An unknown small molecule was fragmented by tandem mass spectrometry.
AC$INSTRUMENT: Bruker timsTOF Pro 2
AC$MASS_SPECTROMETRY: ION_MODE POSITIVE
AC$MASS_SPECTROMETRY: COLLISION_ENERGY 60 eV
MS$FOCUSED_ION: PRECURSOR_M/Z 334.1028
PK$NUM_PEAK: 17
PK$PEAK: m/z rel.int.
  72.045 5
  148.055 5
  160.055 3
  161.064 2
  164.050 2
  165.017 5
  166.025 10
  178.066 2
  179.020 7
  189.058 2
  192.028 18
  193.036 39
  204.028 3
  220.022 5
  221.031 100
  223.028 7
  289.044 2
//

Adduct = [M+H]+
Precursor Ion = C16H17FN3O2S+
Fragments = 221.031 C11H8FNOS+; 193.036 C10H8FNS+; 192.028 C10H7FNS+; 179.020 C9H6FNS+; 148.055 C9H7FN+
Formula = C16H16FN3O2S
Smiles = CN(C)C(=O)Cc1nc(-c2cc3c(cc2F)NC(=O)CC3)cs1
Name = 2-[4-(7-fluoro-2-oxo-1,2,3,4-tetrahydroquinolin-6-yl)-1,3-thiazol-2-yl]-N,N-dimethylacetamide
